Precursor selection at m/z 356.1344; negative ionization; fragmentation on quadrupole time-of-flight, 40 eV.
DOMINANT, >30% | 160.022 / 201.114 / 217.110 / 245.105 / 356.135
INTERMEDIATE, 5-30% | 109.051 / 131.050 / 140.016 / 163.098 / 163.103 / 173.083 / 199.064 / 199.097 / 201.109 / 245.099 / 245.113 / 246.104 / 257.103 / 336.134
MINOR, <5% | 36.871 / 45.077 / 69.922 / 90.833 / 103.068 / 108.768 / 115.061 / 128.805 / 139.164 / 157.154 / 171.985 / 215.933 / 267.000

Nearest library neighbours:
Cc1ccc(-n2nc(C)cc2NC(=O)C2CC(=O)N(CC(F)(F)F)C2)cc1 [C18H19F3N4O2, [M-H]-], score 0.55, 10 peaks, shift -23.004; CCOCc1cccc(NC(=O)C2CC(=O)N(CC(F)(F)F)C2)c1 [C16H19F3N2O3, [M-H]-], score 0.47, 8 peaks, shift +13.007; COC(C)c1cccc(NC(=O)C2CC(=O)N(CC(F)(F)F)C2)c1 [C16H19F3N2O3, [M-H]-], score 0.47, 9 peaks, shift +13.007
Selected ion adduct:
[M-H]-
Formula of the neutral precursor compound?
C15H18F3N5O2
Can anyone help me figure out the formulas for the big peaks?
245.105 C12H13N4O2-; 217.110 C11H13N4O-; 201.114 C11H13N4-; 163.098 C8H11N4-; 160.022 C6H4F2NO2-
What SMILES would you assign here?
O=C(Nc1cncnc1N1CCCC1)C1CC(=O)N(CC(F)(F)F)C1
Compound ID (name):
5-oxo-N-[4-(pyrrolidin-1-yl)pyrimidin-5-yl]-1-(2,2,2-trifluoroethyl)pyrrolidine-3-carboxamide
